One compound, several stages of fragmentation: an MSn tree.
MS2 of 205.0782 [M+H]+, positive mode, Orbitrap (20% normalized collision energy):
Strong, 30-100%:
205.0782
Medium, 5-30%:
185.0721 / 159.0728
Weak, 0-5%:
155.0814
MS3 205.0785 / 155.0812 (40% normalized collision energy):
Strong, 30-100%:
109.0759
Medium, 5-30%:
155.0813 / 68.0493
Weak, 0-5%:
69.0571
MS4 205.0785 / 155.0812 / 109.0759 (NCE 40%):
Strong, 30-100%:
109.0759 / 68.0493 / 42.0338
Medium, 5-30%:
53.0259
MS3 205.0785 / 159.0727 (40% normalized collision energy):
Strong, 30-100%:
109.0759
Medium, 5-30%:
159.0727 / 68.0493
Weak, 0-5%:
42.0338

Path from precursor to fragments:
C8H11F2N2O2+, minus CF2 gives C7H11N2O2+, minus CH2O2 gives C6H9N2+
C8H11F2N2O2+, minus CH2O2 gives C7H9F2N2+
1. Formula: C8H10F2N2O2
2. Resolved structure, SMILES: Cc1nn(C(F)F)c(C)c1CC(=O)O
3. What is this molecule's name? 2-[1-(difluoromethyl)-3,5-dimethyl-1H-pyrazol-4-yl]acetic acid
